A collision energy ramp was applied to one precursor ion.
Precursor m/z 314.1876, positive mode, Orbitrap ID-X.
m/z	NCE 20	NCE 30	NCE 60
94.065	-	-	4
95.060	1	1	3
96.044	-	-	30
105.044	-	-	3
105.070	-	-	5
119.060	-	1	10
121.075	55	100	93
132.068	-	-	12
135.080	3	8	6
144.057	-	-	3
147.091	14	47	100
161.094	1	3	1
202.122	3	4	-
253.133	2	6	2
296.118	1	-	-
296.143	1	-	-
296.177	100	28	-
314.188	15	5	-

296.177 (C18H22N3O+) is most intense at low collision energy but is overtaken by 147.091 (C9H11N2+) at high collision energy.
ADDUCT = [M+H]+
FRAGMENTS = 296.177 C18H22N3O+, 147.091 C9H11N2+, 132.068 C8H8N2+, 121.075 C7H9N2+, 119.060 C7H7N2+
FORMULA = C18H23N3O2
SMILES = N1(CC(O)c2ccc(OC)cc2)CCN(c2ccccn2)CC1
NAME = 1-(4-METHOXYPHENYL)-2-[4-(PYRIDIN-2-YL)PIPERAZIN-1-YL]ETHAN-1-OL
